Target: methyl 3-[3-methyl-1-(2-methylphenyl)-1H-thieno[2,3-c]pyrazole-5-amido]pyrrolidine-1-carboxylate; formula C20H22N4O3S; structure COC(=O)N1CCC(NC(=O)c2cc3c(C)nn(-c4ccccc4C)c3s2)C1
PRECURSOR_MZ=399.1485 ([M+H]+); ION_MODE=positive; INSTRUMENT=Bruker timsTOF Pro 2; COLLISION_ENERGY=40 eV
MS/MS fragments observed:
255.0591, 999 C14H11N2OS+
227.0644, 702 C13H11N2S+
257.0622, 299
229.0761, 250
196.1002, 246
194.0853, 163
186.0380, 110
212.0433, 105
214.0602, 105
183.0927, 101
142.0665, 99
214.0328, 98
195.0920, 95
367.1238, 88 C19H19N4O2S+
169.0612, 79 C7H9N2O3+
213.0515, 63
